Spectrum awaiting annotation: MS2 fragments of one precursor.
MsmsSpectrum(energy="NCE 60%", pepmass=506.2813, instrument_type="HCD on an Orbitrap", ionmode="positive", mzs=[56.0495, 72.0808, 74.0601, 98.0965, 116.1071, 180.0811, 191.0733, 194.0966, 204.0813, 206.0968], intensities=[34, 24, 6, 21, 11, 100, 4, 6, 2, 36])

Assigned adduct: [M+H]+. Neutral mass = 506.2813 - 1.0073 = 505.2740 Da.
How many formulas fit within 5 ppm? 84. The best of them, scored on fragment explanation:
C30H36FN3O3 -0.1 ppm, 100%
C31H40NO3P -1.1 ppm, 100%
C33H35N3O2 +2.2 ppm, 100%
Tie-break: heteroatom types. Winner C33H35N3O2 (+2.2 ppm, RDBE 18); runner-up C30H36FN3O3 needs more element kinds.
How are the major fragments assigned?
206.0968 C15H12N+, loss of C18H24N2O2
180.0811 C13H10N+, loss of C20H26N2O2
98.0965 C6H12N+, loss of C27H24N2O2
72.0808 C4H10N+, loss of C29H26N2O2
56.0495 C3H6N+, loss of C30H30N2O2
Annotated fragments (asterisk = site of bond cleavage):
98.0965 *CC(*)CNC(C)C
72.0808 *CNC(C)C
56.0495 *NC(C)C
The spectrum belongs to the C33H35N3O2 compound C(C)(C)NCC(O)COC(Cn1c2ccccc2c2ccccc21)Cn1c2ccccc2c2ccccc21.
